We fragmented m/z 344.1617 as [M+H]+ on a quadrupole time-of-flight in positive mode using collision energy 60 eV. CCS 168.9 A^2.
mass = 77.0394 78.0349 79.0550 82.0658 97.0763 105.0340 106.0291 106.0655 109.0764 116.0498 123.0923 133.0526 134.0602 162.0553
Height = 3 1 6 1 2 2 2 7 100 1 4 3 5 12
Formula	C18H21N3O4
Smiles	COC(=O)c1cccc2c1OCCN2C(=O)CCc1cnn(C)c1C
